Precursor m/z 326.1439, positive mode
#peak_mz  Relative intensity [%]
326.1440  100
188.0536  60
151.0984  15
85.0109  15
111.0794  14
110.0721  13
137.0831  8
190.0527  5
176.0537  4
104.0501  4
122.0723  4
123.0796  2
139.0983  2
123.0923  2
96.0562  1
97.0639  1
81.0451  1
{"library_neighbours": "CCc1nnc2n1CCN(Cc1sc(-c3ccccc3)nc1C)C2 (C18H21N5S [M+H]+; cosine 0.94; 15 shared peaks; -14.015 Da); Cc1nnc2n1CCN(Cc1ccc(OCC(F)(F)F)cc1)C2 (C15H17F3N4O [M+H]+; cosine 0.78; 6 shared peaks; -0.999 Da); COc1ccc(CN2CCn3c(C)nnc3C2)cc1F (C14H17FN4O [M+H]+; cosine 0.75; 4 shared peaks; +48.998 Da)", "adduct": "[M+H]+", "neutral_mass": "325.1361", "formula": "C17H19N5S", "rdbe": "11", "groups": "tertiary amine; benzene ring; thiazole", "smiles": "Cc1nc(-c2ccccc2)sc1CN1CCn2c(C)nnc2C1", "instrument": "Bruker timsTOF Pro 2", "collision_energy": "20/40/60 eV combined", "ccs": "181.7"}
